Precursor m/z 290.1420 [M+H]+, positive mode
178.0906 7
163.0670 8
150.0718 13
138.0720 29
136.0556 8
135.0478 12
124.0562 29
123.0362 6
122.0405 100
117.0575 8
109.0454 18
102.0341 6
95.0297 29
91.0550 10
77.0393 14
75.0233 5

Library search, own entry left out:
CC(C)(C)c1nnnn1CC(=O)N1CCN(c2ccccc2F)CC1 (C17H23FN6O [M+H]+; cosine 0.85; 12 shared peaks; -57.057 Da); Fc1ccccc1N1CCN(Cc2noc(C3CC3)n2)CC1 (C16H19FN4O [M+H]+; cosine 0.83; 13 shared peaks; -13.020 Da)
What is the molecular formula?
C14H16FN5O
Fragment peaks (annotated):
163.0670 C9H8FN2+; 150.0718 C9H9FN+; 138.0720 C8H9FN+; 135.0478 C8H6FN+; 124.0562 C7H7FN+; 122.0405 C7H5FN+; 109.0454 C7H6F+; 95.0297 C6H4F+
Determine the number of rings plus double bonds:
9
Which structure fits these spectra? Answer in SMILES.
c1ncnn1CC(=O)N1CCN(c2ccccc2F)CC1
What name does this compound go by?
1-[4-(2-fluorophenyl)piperazin-1-yl]-2-(1H-1,2,4-triazol-1-yl)ethan-1-one
Instrument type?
Bruker timsTOF Pro 2
Energy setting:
60 eV
CCS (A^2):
174.9
